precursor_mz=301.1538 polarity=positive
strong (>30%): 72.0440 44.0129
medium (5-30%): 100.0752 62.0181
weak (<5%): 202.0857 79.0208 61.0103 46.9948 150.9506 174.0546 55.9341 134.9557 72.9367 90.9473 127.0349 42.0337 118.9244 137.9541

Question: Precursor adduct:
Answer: [M+H]+
Question: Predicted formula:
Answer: C17H20N2O3
Question: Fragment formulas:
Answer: 202.0857 C12H12NO2+; 100.0752 C5H10NO+; 72.0440 C3H6NO+
Question: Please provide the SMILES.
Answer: CCN(CC)C(=O)Oc1cc(=O)n2c3c(cccc13)CCC2
Question: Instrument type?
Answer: Orbitrap ID-X
Question: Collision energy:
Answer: NCE 60%
